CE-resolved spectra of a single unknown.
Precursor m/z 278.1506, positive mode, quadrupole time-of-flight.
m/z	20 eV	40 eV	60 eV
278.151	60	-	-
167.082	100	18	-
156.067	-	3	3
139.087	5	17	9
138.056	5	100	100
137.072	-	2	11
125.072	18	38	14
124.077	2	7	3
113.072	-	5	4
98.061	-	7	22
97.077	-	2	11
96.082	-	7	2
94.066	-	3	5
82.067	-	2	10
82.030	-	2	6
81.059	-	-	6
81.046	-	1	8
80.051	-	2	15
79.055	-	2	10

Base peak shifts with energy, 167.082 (C8H11N2O2+) first, then 138.056 (C7H8NO2+) at the top of the ramp.
1. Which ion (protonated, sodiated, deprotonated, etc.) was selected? [M+H]+
2. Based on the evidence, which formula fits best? C14H19N3O3
3. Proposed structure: CC(C)c1cc(C(=O)N2CCN3C(=O)CCC3C2)no1
